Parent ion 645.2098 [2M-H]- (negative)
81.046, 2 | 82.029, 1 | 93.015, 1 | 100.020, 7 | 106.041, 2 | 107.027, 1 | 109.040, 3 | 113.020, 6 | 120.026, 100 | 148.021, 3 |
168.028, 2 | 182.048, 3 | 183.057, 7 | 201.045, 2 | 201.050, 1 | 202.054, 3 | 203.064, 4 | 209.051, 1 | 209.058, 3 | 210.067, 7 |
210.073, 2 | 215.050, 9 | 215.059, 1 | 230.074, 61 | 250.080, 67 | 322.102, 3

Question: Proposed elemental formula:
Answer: C15H15F2N3O3
Question: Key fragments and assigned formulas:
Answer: 250.080 C12H10F2N3O-, 230.074 C12H9FN3O-, 210.067 C12H8N3O-, 148.021 C8H3FNO-, 120.026 C7H3FN-
Question: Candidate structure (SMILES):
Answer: c1ccc(F)c(F)c1CN(CCC(=O)O)C(=O)c1cnn(C)c1
Question: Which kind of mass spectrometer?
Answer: Bruker timsTOF Pro 2
Question: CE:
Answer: 60 eV
Question: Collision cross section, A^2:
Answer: 234.7
